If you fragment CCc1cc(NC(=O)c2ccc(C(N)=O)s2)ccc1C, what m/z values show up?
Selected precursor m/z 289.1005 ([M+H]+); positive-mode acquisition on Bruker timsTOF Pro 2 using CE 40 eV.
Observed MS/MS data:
peaks = [(153.9964,100,"C6H4NO2S+"),(110.9904,90,"C5H3OS+"),(134.0973,7,"C9H12N+"),(149.0600,5),(155.9922,5),(82.9952,5,"C4H3S+"),(128.0168,4,"C5H6NOS+"),(91.0548,4,"C7H7+"),(85.0108,3,"C4H5S+"),(119.0863,3,"C9H11+")]
